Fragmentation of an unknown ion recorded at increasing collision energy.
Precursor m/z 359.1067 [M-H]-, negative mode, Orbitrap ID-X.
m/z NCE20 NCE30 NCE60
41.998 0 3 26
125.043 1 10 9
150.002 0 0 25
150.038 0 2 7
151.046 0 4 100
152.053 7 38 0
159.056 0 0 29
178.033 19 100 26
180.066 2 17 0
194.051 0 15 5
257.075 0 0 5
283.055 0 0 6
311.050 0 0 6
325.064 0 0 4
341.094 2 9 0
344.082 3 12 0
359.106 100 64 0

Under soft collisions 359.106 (C18H19N2O4S-) leads; under hard collisions 151.046 (C8H9NS-) leads.
- Annotate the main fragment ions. 344.082 C17H16N2O4S-, 180.066 C9H10NO3-, 178.033 C9H8NOS-, 152.053 C8H10NS-, 151.046 C8H9NS-, 150.002 C7H4NOS-, 41.998 CNO-
- Empirical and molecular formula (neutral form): C18H20N2O4S
- Likely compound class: Benzene and substituted derivatives / Methoxybenzenes
- Identify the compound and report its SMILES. COc1ccc(C(=O)Nc2sc3c(c2C(N)=O)CCCC3)cc1OC
